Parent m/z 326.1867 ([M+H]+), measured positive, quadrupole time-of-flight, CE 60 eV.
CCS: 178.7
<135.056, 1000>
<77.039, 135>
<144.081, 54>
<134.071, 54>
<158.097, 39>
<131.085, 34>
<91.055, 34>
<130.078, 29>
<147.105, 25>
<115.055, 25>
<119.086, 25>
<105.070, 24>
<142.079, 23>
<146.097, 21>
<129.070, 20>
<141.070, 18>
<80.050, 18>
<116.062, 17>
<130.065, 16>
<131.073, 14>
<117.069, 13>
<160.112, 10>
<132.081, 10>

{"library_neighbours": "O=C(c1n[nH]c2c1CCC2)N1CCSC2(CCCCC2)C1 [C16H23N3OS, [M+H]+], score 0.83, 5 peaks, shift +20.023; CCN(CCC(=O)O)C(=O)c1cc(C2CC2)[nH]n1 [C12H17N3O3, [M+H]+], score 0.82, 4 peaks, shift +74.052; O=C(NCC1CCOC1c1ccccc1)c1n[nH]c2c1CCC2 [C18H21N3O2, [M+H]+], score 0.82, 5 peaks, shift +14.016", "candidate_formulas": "C19H23N3O2 (+1.2 ppm), C14H26F3N3S (-1.6 ppm), C12H28FN5S2 (+7.4 ppm), C15H29ClFNO3 (-7.9 ppm); 28 CHNOPSFCl formulas within 10 ppm", "formula": "C19H23N3O2", "diagnostic_ions": "91.055 = benzyl/tropylium; 77.039 = phenyl", "rdbe": "10", "smiles": "Cc1ccc(C2CN(C(=O)c3n[nH]c4c3CCC4)CCO2)c(C)c1"}
